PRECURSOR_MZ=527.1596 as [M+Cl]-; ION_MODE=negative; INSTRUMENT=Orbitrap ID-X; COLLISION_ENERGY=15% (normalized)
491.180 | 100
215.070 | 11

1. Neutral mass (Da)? 492.1897
2. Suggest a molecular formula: C27H28N2O7
3. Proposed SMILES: Cc1cc(OCC(=O)NC(Cc2ccccc2)C(=O)NCCC(=O)O)c2c3c(c(=O)oc2c1)CCC3
4. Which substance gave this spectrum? EiM07-17368
